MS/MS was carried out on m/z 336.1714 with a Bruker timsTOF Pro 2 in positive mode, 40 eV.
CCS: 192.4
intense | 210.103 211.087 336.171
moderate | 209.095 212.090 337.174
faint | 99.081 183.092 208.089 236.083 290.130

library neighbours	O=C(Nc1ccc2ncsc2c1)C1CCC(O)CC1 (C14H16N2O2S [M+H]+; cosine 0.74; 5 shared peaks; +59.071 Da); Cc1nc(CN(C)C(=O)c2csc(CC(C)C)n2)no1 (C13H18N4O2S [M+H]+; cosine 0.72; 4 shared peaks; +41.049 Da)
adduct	[M+H]+
formula	C20H21N3O2
fragments	236.083 C14H10N3O+; 210.103 C13H12N3+
rdbe	12
groups	amide; benzene ring; imidazole
smiles	CC1(C(=O)Nc2ccc(-c3nc4ccccc4[nH]3)cc2)CCOCC1
